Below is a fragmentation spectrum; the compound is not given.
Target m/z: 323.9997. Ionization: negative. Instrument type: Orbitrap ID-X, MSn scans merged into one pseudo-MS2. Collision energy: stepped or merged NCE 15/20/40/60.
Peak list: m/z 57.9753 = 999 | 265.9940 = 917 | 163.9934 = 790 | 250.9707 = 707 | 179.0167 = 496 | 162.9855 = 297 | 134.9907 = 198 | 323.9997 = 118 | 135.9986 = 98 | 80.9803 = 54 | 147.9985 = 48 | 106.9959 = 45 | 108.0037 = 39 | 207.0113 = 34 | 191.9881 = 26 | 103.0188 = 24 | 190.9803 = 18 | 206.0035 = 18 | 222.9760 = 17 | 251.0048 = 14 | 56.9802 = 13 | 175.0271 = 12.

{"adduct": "[M-H]-", "formula": "C13H11NO5S2", "name": "IMR-1A", "smiles": "COc1cc(C=C2SC(=S)NC2=O)ccc1OCC(=O)O"}
